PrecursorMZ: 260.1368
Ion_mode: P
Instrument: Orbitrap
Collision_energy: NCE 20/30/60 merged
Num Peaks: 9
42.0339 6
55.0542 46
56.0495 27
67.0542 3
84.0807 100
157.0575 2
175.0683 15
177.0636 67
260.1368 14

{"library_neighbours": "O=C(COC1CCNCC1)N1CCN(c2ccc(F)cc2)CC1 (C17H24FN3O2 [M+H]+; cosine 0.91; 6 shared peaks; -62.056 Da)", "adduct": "[M+H]+", "formula": "C12H16F3N3", "smiles": "CN(c1ccnc(C(F)(F)F)c1)C1CCNCC1"}
